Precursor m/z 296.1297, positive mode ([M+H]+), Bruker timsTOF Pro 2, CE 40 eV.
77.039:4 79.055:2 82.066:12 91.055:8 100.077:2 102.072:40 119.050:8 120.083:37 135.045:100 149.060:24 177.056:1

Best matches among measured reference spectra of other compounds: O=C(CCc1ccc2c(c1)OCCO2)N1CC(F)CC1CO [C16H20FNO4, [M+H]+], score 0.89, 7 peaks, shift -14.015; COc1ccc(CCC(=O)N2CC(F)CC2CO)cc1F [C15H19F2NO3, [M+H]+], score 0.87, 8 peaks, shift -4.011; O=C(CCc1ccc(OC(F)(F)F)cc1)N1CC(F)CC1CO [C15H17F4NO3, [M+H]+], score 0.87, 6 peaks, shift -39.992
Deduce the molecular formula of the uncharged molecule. C15H18FNO4
Compound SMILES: C(CC(=O)N1CC(F)CC1CO)c1cccc2c1OCO2
